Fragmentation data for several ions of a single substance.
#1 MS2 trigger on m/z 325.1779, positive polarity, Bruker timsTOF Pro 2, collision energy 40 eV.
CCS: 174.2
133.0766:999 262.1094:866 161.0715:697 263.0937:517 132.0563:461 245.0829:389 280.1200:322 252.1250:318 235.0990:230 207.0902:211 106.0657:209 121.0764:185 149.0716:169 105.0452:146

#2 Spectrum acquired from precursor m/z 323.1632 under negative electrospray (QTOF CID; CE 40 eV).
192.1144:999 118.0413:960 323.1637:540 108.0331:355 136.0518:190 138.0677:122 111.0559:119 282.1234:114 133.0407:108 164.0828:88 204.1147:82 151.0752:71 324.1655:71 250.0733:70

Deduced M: 324.1706 from 325.1779 as [M+H]+; 324.1705 from 323.1632 as [M-H]-.
1. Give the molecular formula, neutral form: C17H20N6O
2. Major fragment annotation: from the [M-H]- precursor, 282.1234 C14H14N6O-, 192.1144 C10H14N3O-, 138.0677 C6H8N3O-, 136.0518 C6H6N3O-, 118.0413 C6H4N3-
3. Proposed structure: CN(C)C(=O)c1c[nH]nc1C1CCCN(c2cccnc2C#N)C1
